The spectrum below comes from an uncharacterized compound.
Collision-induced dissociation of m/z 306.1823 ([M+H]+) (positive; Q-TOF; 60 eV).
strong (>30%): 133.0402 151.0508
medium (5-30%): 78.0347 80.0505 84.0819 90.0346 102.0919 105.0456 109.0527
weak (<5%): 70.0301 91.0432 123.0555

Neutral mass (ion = [M+H]+): 306.1823 - 1.0073 = 305.1750 Da.
Formula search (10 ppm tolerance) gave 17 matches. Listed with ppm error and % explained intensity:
C9H23N9OS +1.3 ppm, 51%
C16H23N3O3 +3.5 ppm, 95%
C11H24ClN7O +6.3 ppm, 48%
C11H21F2N7O -8.3 ppm, 23%
C21H23NO -9.6 ppm, 26%
Of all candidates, C16H23N3O3 explains the product ions best (+3.5 ppm, RDBE 7).
Major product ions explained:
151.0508 C7H7N2O2+, loss of C9H17NO
133.0402 C7H5N2O+, loss of C9H19NO2
109.0527 C6H7NO+, loss of C10H17N2O2
105.0456 C6H5N2+, loss of C10H19NO3
102.0919 C5H12NO+, loss of C11H12N2O2
90.0346 C6H4N+, loss of C10H20N2O3
80.0505 C5H6N+, loss of C11H18N2O3
What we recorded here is N-{[2-(cyclopropylmethoxy)pyridin-4-yl]methyl}-2-methylmorpholine-4-carboxamide, with formula C16H23N3O3 and SMILES CC1CN(C(=O)NCc2ccnc(OCC3CC3)c2)CCO1.
Note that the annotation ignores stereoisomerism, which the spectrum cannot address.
